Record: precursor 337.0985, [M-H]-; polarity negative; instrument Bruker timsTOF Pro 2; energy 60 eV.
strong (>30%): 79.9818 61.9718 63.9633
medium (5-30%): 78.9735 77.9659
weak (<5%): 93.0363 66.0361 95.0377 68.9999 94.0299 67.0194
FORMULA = C14H18N4O4S
SMILES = C#CCCC1(CCNC(=O)c2c(C)oc(C)c2S(N)(=O)=O)N=N1
